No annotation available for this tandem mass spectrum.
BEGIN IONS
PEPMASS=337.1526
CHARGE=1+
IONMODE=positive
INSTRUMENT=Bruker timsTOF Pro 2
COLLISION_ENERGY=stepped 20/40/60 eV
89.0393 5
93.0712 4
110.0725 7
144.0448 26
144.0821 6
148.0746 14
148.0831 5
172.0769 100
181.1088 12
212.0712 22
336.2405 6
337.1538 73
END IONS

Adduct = [M+Na]+
Formula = C18H22N2O3
Smiles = CCn1cc(C(=O)N(CC(C)C(=O)O)C2CC2)c2ccccc21
